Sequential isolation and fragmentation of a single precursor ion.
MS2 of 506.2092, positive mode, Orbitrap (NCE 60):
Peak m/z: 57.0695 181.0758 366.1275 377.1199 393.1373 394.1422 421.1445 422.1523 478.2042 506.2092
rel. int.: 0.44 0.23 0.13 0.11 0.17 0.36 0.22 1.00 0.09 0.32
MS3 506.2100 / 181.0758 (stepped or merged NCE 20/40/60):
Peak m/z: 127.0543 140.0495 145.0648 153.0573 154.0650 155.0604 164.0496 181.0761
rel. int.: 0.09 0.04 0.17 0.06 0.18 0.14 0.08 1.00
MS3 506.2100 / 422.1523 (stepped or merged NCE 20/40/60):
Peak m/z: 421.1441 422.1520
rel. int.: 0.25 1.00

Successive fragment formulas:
C29H25FN7O+, minus C5H8O gives C24H17FN7+
Which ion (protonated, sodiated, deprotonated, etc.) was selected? [M+H]+
Which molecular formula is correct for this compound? C29H24FN7O
Name: Adavivint
Propose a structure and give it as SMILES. C(C(=O)Nc1cncc(-c2ccc3[nH]nc(-c4nc5c(-c6cccc(F)c6)cncc5[nH]4)c3c2)c1)C(C)C
